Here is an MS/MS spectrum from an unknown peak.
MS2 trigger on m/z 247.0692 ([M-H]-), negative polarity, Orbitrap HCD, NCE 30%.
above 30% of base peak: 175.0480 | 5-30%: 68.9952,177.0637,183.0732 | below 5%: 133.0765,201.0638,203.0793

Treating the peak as [M-H]- leaves a neutral of 247.0692 + 1.0073 = 248.0765 Da.
We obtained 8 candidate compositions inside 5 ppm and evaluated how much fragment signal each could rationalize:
C8H8N8O2 -2.2 ppm, 80%
C10H11F3N2O2 -3.2 ppm, 100%
C7H12N4O6 +3.2 ppm, 90%
C5H14F2N4O3S +4.1 ppm, 70%
The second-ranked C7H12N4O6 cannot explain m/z 68.9952, whereas C10H11F3N2O2 assigns it as CF3-.
Of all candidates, C10H11F3N2O2 explains the product ions best (-3.2 ppm, RDBE 5).
Explaining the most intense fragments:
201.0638 C9H8F3N2-, loss of formic acid (or H2O + CO) (CH2O2)
183.0732 C9H9F2N2-, loss of CHFO2
177.0637 C7H8F3N2-, loss of C3H2O2
175.0480 C7H6F3N2-, loss of C3H4O2
68.9952 CF3-, loss of C9H10N2O2
Verdict: FC(F)(F)c1cc(C2CC2)n(C(C)C(=O)O)n1 (formula C10H11F3N2O2).
The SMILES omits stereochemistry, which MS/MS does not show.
